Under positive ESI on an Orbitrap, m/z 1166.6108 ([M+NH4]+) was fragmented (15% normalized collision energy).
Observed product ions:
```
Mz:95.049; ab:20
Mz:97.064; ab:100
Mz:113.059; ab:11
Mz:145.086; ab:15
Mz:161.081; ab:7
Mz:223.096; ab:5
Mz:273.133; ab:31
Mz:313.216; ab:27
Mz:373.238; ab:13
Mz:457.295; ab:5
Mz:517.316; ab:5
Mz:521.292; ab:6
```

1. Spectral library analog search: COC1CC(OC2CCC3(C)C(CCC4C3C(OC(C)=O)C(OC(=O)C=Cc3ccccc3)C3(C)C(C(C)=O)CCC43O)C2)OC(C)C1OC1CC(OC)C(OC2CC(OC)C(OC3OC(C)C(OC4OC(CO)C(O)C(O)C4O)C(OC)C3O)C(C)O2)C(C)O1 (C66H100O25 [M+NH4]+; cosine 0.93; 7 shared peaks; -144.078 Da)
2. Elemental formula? C59H88O22
3. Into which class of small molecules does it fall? Steroids and steroid derivatives / Steroidal glycosides
4. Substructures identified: ester, alcohol, methoxy, glycoside, benzene ring, steroid-type tetracycle
5. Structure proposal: COC1CC(OC2CCC3(C)C(=CCC4C3C(OC(C)=O)C(OC(=O)C=Cc3ccccc3)C3(C)C(C(C)O)CCC43O)C2)OC(C)C1OC1CC(OC)C(OC2OC(C)C(OC3OC(CO)C(O)C(O)C3O)C(OC)C2O)C(C)O1
